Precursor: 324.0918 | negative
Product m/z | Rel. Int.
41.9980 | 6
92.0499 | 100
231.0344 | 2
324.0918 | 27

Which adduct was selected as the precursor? [M-H]-. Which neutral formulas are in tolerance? C7H19Cl2F2N7O (-1.7 ppm), C16H15N5OS (-2.0 ppm), C15H19NO5S (+2.1 ppm), C17H16N3O2P (+3.3 ppm), C8H14ClF2N9O (+4.0 ppm); 27 CHNOPSFCl formulas within 5 ppm. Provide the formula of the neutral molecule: C16H15N5OS. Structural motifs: amide; pyridine; thiophene; pyrimidine. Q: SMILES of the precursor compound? O=C(Cc1cccnc1)NC1CN(c2ncnc3ccsc23)C1. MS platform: Orbitrap ID-X. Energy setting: merged NCE 20/30/60.
